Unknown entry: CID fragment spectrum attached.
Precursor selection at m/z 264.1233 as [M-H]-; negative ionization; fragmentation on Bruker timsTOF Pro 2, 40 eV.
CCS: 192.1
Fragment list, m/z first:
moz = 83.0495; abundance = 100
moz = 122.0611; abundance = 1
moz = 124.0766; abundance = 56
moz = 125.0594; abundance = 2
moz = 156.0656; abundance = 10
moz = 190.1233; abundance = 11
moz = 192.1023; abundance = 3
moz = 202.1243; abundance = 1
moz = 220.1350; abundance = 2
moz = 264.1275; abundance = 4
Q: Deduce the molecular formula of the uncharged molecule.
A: C14H19NO4
Q: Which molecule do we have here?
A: (3aRS,6aRS)-5-[(1R,3r,5S)-bicyclo[3.1.0]hexane-3-carbonyl]-hexahydro-2H-furo[2,3-c]pyrrole-6a-carboxylic acid
Q: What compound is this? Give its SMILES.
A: O=C(C1CC2CC2C1)N1CC2CCOC2(C(=O)O)C1
